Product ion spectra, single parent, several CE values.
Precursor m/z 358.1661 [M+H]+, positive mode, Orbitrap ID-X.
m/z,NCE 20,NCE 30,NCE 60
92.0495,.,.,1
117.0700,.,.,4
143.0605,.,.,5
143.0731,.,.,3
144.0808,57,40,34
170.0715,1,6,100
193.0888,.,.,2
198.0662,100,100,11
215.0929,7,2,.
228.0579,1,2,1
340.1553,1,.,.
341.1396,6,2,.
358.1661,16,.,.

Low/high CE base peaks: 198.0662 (C11H8N3O+) / 170.0715 (C10H8N3+).
FRAGMENTS	198.0662 C11H8N3O+; 170.0715 C10H8N3+; 144.0808 C10H10N+
FORMULA	C21H19N5O
SMILES	O=C(NCCc1c[nH]c2ccccc12)c1cccc(Nc2ncccn2)c1
